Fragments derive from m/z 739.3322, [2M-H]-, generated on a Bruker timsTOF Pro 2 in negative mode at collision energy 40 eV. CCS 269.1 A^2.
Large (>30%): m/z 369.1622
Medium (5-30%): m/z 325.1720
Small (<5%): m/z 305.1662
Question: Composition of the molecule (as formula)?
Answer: C21H23FN2O3
Question: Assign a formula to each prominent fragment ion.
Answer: 369.1622 C21H22FN2O3-; 325.1720 C20H22FN2O-
Question: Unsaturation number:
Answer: 11
Question: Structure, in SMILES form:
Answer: O=C(O)c1ccc(CNC(=O)C2CCCN(Cc3cccc(F)c3)C2)cc1
